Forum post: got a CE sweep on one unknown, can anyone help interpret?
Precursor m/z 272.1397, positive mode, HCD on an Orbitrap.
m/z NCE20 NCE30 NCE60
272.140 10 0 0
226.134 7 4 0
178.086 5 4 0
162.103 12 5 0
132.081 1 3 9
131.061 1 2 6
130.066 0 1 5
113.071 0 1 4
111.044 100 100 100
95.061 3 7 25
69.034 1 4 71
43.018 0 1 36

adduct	[M+H]+
fragments	162.103 C9H12N3+; 111.044 C6H7O2+; 69.034 C4H5O+; 43.018 C2H3O+
formula	C15H17N3O2
smiles	CC1=C(C(=O)N(C)Cc2nc3ccccc3[nH]2)CCO1
